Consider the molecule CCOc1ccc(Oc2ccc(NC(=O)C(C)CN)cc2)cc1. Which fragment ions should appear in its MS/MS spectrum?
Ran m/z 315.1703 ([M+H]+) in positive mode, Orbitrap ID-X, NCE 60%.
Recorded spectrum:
# SMALL
57.0336; 202.0867; 125.0473; 86.0601; 108.0445
# MEDIUM
81.0335; 230.1182; 201.0788; 157.0650
# LARGE
109.0285; 93.0574
